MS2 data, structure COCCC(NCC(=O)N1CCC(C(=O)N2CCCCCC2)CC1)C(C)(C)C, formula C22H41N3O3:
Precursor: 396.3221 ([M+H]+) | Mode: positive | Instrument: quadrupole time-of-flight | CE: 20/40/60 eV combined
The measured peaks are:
strong (>30%): 100.1126 211.1811 396.3235
medium (5-30%): 112.0761 268.2027
weak (<5%): 84.0816 97.1017
